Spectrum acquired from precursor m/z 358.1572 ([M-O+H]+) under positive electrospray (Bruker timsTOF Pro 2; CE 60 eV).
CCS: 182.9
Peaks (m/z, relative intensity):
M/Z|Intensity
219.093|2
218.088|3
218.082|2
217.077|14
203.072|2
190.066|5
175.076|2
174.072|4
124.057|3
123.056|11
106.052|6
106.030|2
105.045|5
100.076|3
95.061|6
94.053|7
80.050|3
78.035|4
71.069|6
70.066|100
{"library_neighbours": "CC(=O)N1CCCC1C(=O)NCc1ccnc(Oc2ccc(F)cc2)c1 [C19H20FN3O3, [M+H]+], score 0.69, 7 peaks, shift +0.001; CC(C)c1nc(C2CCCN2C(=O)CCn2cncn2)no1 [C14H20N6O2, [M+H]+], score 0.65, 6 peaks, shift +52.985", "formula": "C19H23N3O3S", "precursor_ion": "C19H24N3O2S+", "fragments": "123.056 C6H7N2O+, 94.053 C5H6N2+, 70.066 C4H8N+", "smiles": "O=C(Nc1ccc(C)cn1)C1CCCN(C(=O)c2sc(C)cc2OC)C1"}
